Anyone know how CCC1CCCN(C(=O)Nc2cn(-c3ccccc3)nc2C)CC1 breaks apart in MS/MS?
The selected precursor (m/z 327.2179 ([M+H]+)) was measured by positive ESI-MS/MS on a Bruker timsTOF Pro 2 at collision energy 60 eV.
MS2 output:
strong (>30%): 77.039 97.040 104.050 128.051 130.066 131.062 145.077 157.077 158.084 200.083
medium (5-30%): 92.050 93.058 117.058 129.047 155.061 156.068
